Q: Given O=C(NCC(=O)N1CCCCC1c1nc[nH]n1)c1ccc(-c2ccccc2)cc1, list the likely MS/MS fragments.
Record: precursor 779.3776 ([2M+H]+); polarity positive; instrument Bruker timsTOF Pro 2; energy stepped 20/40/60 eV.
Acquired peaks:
84.082 6 C5H10N+
153.114 99 C7H13N4+
181.066 15 C13H9O+
238.085 3 C15H12NO2+
390.193 100 C22H24N5O2+
CCS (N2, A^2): 286.9
